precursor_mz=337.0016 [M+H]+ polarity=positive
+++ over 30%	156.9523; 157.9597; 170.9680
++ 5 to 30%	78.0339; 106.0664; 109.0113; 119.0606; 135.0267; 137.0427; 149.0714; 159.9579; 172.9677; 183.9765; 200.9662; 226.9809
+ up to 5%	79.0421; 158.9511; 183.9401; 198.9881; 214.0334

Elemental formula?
C14H13BrN2OS
Putative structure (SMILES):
O=C(NCCSc1ccccc1)c1ccncc1Br
Name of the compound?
3-bromo-N-[2-(phenylsulfanyl)ethyl]pyridine-4-carboxamide
MS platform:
Bruker timsTOF Pro 2
Collision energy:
40 eV
Collision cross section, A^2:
170.6
